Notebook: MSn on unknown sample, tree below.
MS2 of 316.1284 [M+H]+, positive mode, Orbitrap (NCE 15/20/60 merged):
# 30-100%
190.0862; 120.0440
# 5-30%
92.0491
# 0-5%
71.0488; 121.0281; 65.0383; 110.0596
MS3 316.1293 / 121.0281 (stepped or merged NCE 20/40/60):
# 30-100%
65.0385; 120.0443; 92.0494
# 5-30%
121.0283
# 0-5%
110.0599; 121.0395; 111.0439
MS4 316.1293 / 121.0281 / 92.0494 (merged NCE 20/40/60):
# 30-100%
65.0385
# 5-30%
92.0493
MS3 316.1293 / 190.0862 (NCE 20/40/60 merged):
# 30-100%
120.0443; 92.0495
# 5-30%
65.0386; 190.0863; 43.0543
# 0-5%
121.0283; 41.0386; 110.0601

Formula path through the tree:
C16H18N3O4+, minus C5H6N2O2 gives C11H12NO2+
FORMULA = C16H17N3O4
SMILES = O=C(CCC)Nc1ccc(C(=O)NNC(=O)c2ccco2)cc1
